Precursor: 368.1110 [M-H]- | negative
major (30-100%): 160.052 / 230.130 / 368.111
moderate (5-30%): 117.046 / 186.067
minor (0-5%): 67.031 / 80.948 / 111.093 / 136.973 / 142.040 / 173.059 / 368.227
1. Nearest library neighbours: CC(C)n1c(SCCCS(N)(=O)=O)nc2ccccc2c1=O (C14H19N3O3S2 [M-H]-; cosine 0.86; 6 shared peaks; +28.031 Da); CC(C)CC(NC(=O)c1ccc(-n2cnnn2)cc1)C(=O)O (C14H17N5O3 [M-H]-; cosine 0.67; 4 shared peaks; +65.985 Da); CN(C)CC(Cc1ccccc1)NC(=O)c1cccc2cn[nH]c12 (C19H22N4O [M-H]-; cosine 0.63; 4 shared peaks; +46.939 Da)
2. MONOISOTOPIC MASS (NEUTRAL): 369.1181
3. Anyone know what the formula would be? C16H23N3O3S2
4. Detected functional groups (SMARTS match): sulfonamide, thioether, benzene ring, pyrimidine
5. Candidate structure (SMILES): c12ccccc1nc(SCCCS(N)(=O)=O)n(CCC(C)C)c2=O
6. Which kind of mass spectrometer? Bruker timsTOF Pro 2
7. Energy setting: stepped 20/40/60 eV
8. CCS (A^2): 186.9
